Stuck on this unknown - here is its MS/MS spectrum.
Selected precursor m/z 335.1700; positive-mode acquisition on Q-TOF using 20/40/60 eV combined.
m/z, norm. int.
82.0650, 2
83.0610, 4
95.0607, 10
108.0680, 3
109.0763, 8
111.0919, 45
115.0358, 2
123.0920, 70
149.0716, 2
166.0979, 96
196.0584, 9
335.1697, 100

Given [M+H]+, one obtains M = 335.1700 - 1.0073 = 334.1627 Da.
35 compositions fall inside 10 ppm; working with C14H21F3N4O2 (+3.2 ppm; RDBE 5).
What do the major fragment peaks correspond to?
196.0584 C7H9F3NO2+, loss of C7H13N3
166.0979 C8H12N3O+, loss of C6H10F3NO
123.0920 C7H11N2+, loss of C7H11F3N2O2
111.0919 C6H11N2+, loss of C8H11F3N2O2
95.0607 C5H7N2+, loss of C9H15F3N2O2
Taken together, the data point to CCc1nn(C)cc1CNC(=O)N1CCC(O)(C(F)(F)F)CC1 (C14H21F3N4O2).
